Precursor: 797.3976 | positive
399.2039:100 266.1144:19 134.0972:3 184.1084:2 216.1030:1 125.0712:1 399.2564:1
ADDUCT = [2M+H]+
FORMULA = C21H26N4O4
FRAGMENTS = 134.0972 C9H12N+
RDBE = 11
SMILES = CCc1nnc(C2CC(O)CN2C(=O)C2CC(=O)N(CCc3ccccc3)C2)o1
INSTRUMENT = Bruker timsTOF Pro 2
COLLISION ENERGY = 40 eV
CCS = 270.5
